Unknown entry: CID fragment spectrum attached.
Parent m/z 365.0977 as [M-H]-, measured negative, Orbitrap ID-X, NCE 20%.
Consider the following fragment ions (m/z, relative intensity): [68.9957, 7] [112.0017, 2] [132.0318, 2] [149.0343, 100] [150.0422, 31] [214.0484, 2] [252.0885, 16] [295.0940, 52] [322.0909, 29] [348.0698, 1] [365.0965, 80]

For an [M-H]- ion, the uncharged species has mass 365.0977 + 1.0073 = 366.1050 Da.
Candidates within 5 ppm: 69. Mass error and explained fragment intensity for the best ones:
C15H13F3N6O2 -0.6 ppm, 100%
C15H21F3N2OS2 +0.6 ppm, 99%
C10H19N6O7P -0.8 ppm, 97%
The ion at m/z 132.0318 discriminates the candidates: C15H13F3N6O2 gives C5H2N5-, while C15H21F3N2OS2 offers no subformula.
Top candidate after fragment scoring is C15H13F3N6O2 at -0.6 ppm with RDBE 11.
Fragment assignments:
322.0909 C14H11F3N5O-, loss of isocyanic acid (CHNO)
295.0940 C14H11N6O2-, loss of CHF3
252.0885 C13H10N5O-, loss of C2H2F3NO
150.0422 C5H4N5O-, loss of C10H8F3NO
149.0343 C5H3N5O-, loss of C10H9F3NO
Correct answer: Nc1nc(OCc2ccc(CNC(=O)C(F)(F)F)cc2)c2[nH]cnc2n1 with formula C15H13F3N6O2
